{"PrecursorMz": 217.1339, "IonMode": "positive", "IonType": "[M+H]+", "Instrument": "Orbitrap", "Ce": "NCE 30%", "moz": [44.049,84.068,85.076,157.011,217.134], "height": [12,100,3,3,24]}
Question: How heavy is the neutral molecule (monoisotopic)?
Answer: 216.1263
Question: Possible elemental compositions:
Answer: C13H16N2O (+1.7 ppm), C10H17FN2O2 (-3.6 ppm)
Question: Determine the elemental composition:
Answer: C13H16N2O
Question: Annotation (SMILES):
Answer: c1ccc(C2CC2)c(OCC2=NCCN2)c1
Question: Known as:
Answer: cirazoline
